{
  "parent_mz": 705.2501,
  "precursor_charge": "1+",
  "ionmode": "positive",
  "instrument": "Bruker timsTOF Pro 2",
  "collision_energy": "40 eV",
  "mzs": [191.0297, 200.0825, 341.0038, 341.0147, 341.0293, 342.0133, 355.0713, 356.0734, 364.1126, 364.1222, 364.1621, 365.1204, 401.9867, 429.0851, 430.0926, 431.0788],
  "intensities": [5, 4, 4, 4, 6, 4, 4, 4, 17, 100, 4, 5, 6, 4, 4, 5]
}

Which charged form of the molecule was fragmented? [2M+Na]+
Determine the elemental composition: C17H19N5OS
Identity: 1-{[3-(1H-imidazol-1-yl)phenyl]methyl}-3-[1-(5-methyl-1,3-thiazol-2-yl)ethyl]urea
Inferred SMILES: Cc1cnc(C(C)NC(=O)NCc2cccc(-n3ccnc3)c2)s1
